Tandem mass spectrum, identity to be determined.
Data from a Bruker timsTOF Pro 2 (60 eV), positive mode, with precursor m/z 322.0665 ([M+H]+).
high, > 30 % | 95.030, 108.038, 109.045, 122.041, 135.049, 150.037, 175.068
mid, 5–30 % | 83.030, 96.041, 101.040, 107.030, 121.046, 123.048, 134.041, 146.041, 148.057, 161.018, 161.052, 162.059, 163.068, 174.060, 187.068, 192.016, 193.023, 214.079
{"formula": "C14H12FN3O3S", "smiles": "Fc1cccc(-n2ccnc2S(=O)(=O)Cc2cc(C)on2)c1", "name": "3-({[1-(3-fluorophenyl)-1H-imidazol-2-yl]sulfonyl}methyl)-5-methyl-1,2-oxazole"}
